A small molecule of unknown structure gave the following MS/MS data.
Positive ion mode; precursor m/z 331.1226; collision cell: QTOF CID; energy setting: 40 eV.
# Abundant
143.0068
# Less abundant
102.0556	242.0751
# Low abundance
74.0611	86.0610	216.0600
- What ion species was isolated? [M+H]+
- Mass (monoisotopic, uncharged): 330.1146
- Proposed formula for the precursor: C15H21ClFN2O3+
- Label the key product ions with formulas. 242.0751 C12H14ClFNO+, 143.0068 C7H5ClF+, 102.0556 C4H8NO2+, 74.0611 C3H8NO+
- What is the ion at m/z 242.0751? C12H14ClFNO+
- Which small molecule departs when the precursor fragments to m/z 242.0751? C3H7NO2
- Molecular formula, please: C15H20ClFN2O3
- What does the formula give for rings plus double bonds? 6
- Which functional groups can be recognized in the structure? carboxylic acid, tertiary amine, benzene ring, morpholine, aryl fluoride, aryl chloride
- Compound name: 2-[({4-[(4-chloro-3-fluorophenyl)methyl]morpholin-2-yl}methyl)(methyl)amino]acetic acid
- Any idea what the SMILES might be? CN(CC(=O)O)CC1CN(Cc2ccc(Cl)c(F)c2)CCO1
